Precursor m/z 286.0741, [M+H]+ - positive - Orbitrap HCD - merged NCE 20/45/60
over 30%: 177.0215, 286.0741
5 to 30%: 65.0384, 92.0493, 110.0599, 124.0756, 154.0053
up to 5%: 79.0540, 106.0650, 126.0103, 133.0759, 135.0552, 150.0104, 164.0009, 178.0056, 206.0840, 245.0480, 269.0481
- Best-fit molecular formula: C15H12ClN3O
- Resolved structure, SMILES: Cc1ccc(-n2c(C)nc3cc(Cl)ccc3c2=O)nc1
